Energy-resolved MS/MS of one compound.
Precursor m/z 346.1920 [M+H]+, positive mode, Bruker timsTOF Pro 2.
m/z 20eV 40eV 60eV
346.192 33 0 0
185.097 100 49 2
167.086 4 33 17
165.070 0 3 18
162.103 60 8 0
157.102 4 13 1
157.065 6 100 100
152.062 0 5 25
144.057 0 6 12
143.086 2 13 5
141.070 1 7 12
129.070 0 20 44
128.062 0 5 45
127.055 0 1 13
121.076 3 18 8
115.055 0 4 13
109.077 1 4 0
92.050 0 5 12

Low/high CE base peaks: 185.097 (C13H13O+) / 157.065 (C11H9O+).
Fragment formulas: 185.097 C13H13O+; 167.086 C13H11+; 165.070 C13H9+; 162.103 C9H12N3+; 157.102 C12H13+; 157.065 C11H9O+; 152.062 C12H8+; 143.086 C11H11+. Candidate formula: C22H23N3O. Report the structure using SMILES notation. c1ccc(CN(CCC#N)C(=O)C2CC23CCCc2ccccc23)nc1.
